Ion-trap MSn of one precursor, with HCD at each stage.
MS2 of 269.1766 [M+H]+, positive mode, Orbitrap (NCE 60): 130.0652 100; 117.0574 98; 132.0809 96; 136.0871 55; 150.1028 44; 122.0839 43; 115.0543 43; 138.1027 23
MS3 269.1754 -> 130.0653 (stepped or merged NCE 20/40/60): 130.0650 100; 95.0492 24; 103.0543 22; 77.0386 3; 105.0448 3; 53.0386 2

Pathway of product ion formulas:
C16H21N4+ -(C7H13N3)-> C9H8N+
Formula	C16H20N4
Smiles	CC(C)c1cc(N2CCCC2c2cccnc2)ncn1
